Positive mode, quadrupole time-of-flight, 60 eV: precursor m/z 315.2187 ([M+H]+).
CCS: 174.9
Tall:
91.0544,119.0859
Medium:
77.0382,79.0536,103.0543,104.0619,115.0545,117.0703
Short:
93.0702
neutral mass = 314.2107
precursor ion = C18H27N4O+
formula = C18H26N4O
rdbe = 8
smiles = o1nc(CN2CCCN(Cc3ccc(C)cc3C)CC2)nc1C
